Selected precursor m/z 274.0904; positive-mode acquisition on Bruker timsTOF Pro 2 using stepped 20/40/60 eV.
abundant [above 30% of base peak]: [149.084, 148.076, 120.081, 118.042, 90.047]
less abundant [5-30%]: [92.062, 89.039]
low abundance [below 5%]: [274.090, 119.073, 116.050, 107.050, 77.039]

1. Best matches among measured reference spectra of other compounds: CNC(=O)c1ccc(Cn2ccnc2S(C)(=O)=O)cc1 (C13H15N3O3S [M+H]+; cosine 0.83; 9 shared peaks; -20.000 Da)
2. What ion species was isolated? [M+H]+
3. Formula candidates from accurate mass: C8H15N7S2 (+0.3 ppm), C10H18F3NS2 (-0.6 ppm), C15H15NO2S (+2.8 ppm), C8H18ClFN3O2P (+8.1 ppm), C12H19NO2S2 (-9.5 ppm); 27 CHNOPSFCl formulas within 10 ppm
4. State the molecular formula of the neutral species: C15H15NO2S
5. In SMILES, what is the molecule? CNC(=O)c1ccc(CSc2ccccc2O)cc1
